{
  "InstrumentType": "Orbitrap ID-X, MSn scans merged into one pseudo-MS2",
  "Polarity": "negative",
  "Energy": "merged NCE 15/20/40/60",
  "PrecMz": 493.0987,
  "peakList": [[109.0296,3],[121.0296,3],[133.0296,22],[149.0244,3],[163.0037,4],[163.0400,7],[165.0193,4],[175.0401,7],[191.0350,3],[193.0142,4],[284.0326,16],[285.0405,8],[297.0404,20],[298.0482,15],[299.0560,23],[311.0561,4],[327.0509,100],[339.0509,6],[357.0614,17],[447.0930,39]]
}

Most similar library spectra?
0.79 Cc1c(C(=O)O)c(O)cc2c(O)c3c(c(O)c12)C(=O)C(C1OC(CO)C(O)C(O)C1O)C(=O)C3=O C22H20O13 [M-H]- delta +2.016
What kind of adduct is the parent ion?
[M+HCOO]-
What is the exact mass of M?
448.1006
Possible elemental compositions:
C21H20O11 (-0.1 ppm), C18H18ClFN8OS (+1.8 ppm), C17H28Cl2FO6P (+4.5 ppm), C22H22Cl2F4O (+4.7 ppm), C17H22ClFN4O5S (+4.8 ppm); 168 CHNOPSFCl formulas within 5 ppm
Proposed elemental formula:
C21H20O11
Identify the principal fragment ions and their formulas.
447.0930 C21H19O11-, 327.0509 C17H11O7-, 299.0560 C16H11O6-, 297.0404 C16H9O6-, 133.0296 C8H5O2-
What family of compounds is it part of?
Flavonoid glycosides
Which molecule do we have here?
Orientin
Best-matching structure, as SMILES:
O=c1cc(-c2ccc(O)c(O)c2)oc2c(C3OC(CO)C(O)C(O)C3O)c(O)cc(O)c12
Detected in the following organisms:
Passiflora incarnata, Vitex polygama, Trollius chinensis, Retama sphaerocarpa, among others
